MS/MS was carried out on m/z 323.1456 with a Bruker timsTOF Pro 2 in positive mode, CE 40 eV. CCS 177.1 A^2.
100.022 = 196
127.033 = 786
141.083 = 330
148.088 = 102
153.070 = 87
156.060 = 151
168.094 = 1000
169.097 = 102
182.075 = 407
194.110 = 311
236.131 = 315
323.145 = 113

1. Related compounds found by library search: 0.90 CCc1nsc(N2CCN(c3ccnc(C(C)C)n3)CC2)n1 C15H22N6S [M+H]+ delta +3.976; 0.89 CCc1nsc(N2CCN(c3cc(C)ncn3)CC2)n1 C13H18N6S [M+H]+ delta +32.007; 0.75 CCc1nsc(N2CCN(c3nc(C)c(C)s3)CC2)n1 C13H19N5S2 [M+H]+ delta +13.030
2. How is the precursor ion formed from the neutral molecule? [M+H]+
3. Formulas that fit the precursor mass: C11H20F2N6OS (-1.3 ppm), C14H19FN6S (+2.3 ppm), C21H22OS (-2.5 ppm), C9H22N8OS2 (+7.8 ppm); 41 CHNOPSFCl formulas within 10 ppm
4. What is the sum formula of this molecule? C14H19FN6S
5. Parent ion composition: C14H20FN6S+
6. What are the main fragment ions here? 182.075 C8H12N3S+; 168.094 C8H11FN3+; 127.033 C5H7N2S+
7. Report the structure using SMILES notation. CCc1nsc(N2CCN(c3ncnc(CC)c3F)CC2)n1
8. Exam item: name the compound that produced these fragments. 4-ethyl-6-[4-(3-ethyl-1,2,4-thiadiazol-5-yl)piperazin-1-yl]-5-fluoropyrimidine
